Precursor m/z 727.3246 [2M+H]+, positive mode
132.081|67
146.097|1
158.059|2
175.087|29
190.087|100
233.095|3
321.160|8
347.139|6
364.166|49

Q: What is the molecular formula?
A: C21H21N3O3
Q: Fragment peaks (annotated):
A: 364.166 C21H22N3O3+; 347.139 C21H19N2O3+; 321.160 C20H21N2O2+; 190.087 C11H12NO2+; 175.087 C10H11N2O+; 132.081 C9H10N+
Q: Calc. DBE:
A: 13
Q: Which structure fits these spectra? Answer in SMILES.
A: Cc1ccc2[nH]c(C(=O)NC(C)c3cccc(N4CCOC4=O)c3)cc2c1
Q: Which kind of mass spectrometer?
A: Bruker timsTOF Pro 2
Q: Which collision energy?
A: 40 eV
Q: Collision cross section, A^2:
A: 257.9
